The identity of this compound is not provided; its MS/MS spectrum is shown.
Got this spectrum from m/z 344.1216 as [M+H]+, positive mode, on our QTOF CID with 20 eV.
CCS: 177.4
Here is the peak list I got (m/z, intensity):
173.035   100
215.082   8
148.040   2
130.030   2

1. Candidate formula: C18H15F2N3O2
2. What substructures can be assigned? amide; benzene ring; aryl fluoride
3. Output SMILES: CC(C)c1noc(-c2ccccc2C(=O)Nc2ccc(F)cc2F)n1
